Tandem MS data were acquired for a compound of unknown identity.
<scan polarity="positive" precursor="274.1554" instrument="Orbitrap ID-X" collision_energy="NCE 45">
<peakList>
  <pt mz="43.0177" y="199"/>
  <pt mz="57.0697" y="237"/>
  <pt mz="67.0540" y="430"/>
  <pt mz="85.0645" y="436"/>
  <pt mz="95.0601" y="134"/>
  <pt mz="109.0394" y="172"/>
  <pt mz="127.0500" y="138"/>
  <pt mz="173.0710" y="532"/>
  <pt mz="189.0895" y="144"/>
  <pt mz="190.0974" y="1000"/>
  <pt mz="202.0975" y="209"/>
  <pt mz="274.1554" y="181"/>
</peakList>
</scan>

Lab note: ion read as [M+H]+, so M = 274.1554 - 1.0073 = 273.1481 Da.
For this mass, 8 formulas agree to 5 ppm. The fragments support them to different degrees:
C15H19N3O2 +1.5 ppm, 100%
C12H20FN3O3 -2.7 ppm, 48%
C10H20ClN7 +4.6 ppm, 74%
C13H24NO3P -4.6 ppm, 36%
C10H20ClN7 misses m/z 85.0645; C15H19N3O2 gets it as C5H9O+.
C15H19N3O2 is favoured by the fragmentation data (+1.5 ppm; RDBE 8).
Major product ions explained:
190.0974 C10H12N3O+, loss of C5H8O
173.0710 C10H9N2O+, loss of C5H11NO
85.0645 C5H9O+, loss of C10H11N3O
67.0540 C5H7+, loss of C10H13N3O2
57.0697 C4H9+, loss of C11H11N3O2; butyl cation
Structure: COc1ccc2nc(NCC3CCCO3)c(C)nc2c1 (C15H19N3O2).
